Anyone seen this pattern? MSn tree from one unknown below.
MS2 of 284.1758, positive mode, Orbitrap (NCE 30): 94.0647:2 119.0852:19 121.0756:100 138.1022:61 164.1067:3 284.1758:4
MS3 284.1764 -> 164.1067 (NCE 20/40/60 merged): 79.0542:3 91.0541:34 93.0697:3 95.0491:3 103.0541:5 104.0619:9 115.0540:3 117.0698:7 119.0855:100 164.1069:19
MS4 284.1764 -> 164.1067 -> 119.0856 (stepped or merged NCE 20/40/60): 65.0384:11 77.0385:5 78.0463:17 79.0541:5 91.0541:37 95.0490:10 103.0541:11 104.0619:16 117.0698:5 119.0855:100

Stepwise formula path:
C17H22N3O+ -(C7H8N2)-> C10H14NO+ -(CH3NO)-> C9H11+
1. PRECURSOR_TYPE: [M+H]+
2. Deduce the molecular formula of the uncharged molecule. C17H21N3O
3. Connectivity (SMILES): CCc1cccc(CC(=O)NC2CCc3[nH]ncc3C2)c1
